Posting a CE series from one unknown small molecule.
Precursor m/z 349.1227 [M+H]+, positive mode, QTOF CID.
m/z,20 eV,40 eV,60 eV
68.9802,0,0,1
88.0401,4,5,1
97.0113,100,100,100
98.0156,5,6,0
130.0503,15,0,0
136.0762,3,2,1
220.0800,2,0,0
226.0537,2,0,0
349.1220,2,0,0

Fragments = 130.0503 C5H8NO3+; 97.0113 C5H5S+
Formula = C17H20N2O4S
Smiles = C(CNC(=O)OC)C(=O)N(Cc1cccs1)c1ccc(OC)cc1
